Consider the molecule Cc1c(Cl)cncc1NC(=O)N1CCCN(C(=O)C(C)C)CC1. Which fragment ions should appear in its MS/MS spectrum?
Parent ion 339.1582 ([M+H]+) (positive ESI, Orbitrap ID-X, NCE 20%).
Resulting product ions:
101.1069 13 C5H13N2+
127.0863 100 C6H11N2O+
163.0866 33 C9H11N2O+
169.0163 17 C7H6ClN2O+
171.1492 37 C9H19N2O+
197.1286 3 C10H17N2O2+
233.1397 5 C12H17N4O+
303.1825 23 C16H23N4O2+
339.1563 15
